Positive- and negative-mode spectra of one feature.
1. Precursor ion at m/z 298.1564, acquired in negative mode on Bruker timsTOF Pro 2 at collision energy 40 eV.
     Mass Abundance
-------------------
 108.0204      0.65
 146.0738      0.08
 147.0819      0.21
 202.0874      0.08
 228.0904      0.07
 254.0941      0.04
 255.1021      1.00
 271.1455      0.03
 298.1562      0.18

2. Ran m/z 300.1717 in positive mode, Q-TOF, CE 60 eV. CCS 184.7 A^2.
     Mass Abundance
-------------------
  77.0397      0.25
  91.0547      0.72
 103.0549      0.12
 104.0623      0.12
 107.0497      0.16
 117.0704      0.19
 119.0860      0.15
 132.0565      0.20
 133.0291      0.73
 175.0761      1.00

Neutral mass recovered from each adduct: 299.1637 from 298.1564 as [M-H]-, 299.1644 from 300.1717 as [M+H]+.
1. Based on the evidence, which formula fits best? C17H21N3O2
2. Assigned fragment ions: from the [M-H]- precursor, 255.1021 C14H13N3O2-; 254.0941 C14H12N3O2-; 228.0904 C13H12N2O2-; 147.0819 C10H11O-; 108.0204 C4H2N3O-
3. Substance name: 2,2-dimethyl-N-[1-(propan-2-yl)-1H-pyrazol-4-yl]-2,3-dihydro-1-benzofuran-5-carboxamide
4. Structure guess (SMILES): CC(C)n1cc(NC(=O)c2ccc3c(c2)CC(C)(C)O3)cn1
